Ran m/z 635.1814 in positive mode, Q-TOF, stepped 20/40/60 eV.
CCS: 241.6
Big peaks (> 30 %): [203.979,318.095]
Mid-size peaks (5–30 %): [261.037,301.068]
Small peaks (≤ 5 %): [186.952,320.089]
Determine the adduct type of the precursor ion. [2M+H]+. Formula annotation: C12H19N3O3S2. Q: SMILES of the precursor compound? CC1CN(C(=O)c2cc(S(N)(=O)=O)c(C)s2)CC(C)N1. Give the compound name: 5-(3,5-dimethylpiperazine-1-carbonyl)-2-methylthiophene-3-sulfonamide.
